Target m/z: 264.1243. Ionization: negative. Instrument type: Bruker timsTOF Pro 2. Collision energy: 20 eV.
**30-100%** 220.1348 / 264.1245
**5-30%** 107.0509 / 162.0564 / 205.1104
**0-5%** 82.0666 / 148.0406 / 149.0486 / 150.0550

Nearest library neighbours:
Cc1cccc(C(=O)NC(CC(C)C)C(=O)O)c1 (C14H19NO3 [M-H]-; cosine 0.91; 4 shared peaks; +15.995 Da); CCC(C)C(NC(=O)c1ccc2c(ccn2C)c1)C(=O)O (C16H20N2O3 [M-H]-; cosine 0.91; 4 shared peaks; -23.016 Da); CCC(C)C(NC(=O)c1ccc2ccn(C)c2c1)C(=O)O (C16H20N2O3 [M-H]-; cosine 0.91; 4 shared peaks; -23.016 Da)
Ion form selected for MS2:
[M-H]-
Candidate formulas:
C14H19NO4 (+0.6 ppm), C12H21F2NOS (+1.5 ppm), C7H19N7O2S (-2.0 ppm), C12H16FN5O (-8.7 ppm); 13 CHNOPSFCl formulas within 10 ppm
Which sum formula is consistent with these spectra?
C14H19NO4
Compound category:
Amino acids, peptides, and analogues
Annotated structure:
COc1ccc(C(=O)NC(CC(C)C)C(=O)O)cc1
